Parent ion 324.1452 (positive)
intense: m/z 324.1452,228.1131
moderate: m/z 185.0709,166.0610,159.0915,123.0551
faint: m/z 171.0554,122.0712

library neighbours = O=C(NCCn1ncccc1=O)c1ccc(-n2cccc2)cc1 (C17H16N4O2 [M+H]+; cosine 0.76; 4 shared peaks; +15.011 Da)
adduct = [M+H]+
formula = C17H17N5O2
smiles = Cn1nc(-c2ccccc2)cc1C(=O)NCCn1ncccc1=O
instrument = Orbitrap ID-X
collision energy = 20% (normalized)
